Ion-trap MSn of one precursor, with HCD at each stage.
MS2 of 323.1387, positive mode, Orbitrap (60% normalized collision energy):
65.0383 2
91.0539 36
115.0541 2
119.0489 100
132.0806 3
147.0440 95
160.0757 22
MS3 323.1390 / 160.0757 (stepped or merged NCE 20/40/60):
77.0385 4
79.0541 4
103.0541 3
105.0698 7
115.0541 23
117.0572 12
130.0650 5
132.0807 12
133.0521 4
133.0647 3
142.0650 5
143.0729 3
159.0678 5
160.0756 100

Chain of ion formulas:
C19H19N2O3+, minus C9H9NO2 gives C10H10NO+
Q: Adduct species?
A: [M+H]+
Q: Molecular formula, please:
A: C19H18N2O3
Q: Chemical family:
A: Organoheterocyclic compounds > Indoles and derivatives
Q: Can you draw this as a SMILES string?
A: O=C(C=Cc1ccc(O)cc1)NCCc1c[nH]c2ccc(O)cc12
Q: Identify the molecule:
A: N-(p-Coumaroyl) Serotonin
